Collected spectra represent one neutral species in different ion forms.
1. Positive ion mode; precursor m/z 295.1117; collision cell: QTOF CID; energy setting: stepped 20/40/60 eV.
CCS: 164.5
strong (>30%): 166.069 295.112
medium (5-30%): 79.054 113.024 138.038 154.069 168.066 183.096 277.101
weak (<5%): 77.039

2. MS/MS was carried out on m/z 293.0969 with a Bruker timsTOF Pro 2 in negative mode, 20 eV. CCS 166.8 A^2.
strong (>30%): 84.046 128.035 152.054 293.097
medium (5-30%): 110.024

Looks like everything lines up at 294.1044 from 295.1117 as [M+H]+, 294.1042 from 293.0969 as [M-H]- neutral.
FORMULA	C14H18N2O3S
FRAGMENTS	from the [M+H]+ precursor, 277.101 C14H17N2O2S+, 183.096 C9H15N2S+, 166.069 C9H12NS+, 154.069 C8H12NS+, 138.038 C7H8NS+
SMILES	O=C(O)C1CC1C(=O)NCCc1nc2c(s1)CCCC2
